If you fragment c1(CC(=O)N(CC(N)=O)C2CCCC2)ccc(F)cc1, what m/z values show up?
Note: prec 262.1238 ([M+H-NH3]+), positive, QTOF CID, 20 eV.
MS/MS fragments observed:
98.097 100 C6H12N+
109.046 19 C7H6F+
166.067 4 C9H9FNO+
194.062 3 C10H9FNO2+
234.130 6 C14H17FNO+
262.124 10 C15H17FNO2+
CCS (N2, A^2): 158.9
